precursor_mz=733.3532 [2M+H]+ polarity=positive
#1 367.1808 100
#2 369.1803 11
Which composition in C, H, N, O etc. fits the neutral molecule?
C17H26N4O3S
MS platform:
Bruker timsTOF Pro 2
Energy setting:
40 eV
CCS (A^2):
253.6
